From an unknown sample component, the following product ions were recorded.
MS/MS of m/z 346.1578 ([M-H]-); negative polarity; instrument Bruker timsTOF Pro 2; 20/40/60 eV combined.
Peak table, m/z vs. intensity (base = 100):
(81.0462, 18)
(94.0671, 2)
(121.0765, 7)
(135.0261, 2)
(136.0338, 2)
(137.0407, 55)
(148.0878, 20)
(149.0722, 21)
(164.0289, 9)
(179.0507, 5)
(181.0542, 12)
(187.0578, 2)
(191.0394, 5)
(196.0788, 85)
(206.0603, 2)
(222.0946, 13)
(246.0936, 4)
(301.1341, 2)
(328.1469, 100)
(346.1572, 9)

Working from [M-H]-: M = 346.1578 + 1.0073 = 347.1651 Da.
Accurate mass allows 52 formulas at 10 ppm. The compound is C18H22FN3O3 (+1.6 ppm, 9 rings plus double bonds).
Main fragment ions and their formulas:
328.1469 C18H19FN3O2-, loss of water (H2O)
222.0946 C12H13FNO2-, loss of C6H8N2O
196.0788 C10H11FNO2-, loss of C8H10N2O
149.0722 C8H9N2O-, loss of C10H12FNO2
148.0878 C8H10N3-, loss of C10H11FO3
137.0407 C8H6FO-, loss of C10H15N3O2
81.0462 C4H5N2-, loss of C14H16FNO3
Substructures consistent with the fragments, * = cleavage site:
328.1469 *C1CC(NC(=O)CCc2ccc(OC)c(F)c2)C1n1cc(C)cn1
222.0946 *CC(*)NC(=O)CCc1ccc(OC)c(F)c1
196.0788 *NC(=O)CCc1ccc(OC)c(F)c1
149.0722 *C1CC(O)C1n1cc(C)cn1
Conclusion: 3-(3-fluoro-4-methoxyphenyl)-N-[(1S,2R,3R)-3-hydroxy-2-(4-methyl-1H-pyrazol-1-yl)cyclobutyl]propanamide, C18H22FN3O3, COc1ccc(CCC(=O)NC2CC(O)C2n2cc(C)cn2)cc1F.
